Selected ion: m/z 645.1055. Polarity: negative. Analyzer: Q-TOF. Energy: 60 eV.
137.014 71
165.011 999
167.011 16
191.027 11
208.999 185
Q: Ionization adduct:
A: [2M-H]-
Q: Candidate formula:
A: C15H14ClNO5
Q: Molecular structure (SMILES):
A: Cc1c(C(=O)N2CCOCC2C(=O)O)oc2ccc(Cl)cc12
